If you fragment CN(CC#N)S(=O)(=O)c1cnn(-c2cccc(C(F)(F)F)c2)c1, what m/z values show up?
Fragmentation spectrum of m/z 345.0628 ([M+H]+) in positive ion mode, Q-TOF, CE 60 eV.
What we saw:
133.0455,"430"|143.0296,"68"|143.0599,"39"|145.0265,"1000"|158.0347,"46"|159.0297,"105"|163.0355,"90"|164.0410,"59"|166.0458,"36"|172.0376,"648"|182.0342,"235"|183.0418,"268"|185.0450,"102"|191.0417,"80"|211.0483,"186"|212.0558,"123"
